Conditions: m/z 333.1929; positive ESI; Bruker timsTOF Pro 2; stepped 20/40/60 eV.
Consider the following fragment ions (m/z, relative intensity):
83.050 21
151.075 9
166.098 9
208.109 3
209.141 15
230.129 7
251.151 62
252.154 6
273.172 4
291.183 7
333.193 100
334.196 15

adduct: [M+H]+
neutral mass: 332.1848
precursor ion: C17H25N4O3+
formula: C17H24N4O3
rdbe: 8
smiles: COc1ccc(NC(=O)C2CC2C)c(N2CCN(C(C)=O)CC2)n1
